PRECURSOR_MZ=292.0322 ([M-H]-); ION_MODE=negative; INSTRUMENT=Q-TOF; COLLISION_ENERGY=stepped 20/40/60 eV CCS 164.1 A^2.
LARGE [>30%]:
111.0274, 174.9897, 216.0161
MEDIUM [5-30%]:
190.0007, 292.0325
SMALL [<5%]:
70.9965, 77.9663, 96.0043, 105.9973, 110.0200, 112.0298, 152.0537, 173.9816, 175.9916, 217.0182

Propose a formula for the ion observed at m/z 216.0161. C8H10NO2S2-. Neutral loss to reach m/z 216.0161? C2H4O3. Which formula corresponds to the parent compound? C10H15NO5S2. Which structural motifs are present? carboxylic acid, methoxy, sulfonamide, thiophene. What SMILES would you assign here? COCC(NS(=O)(=O)c1cc(C)c(C)s1)C(=O)O.
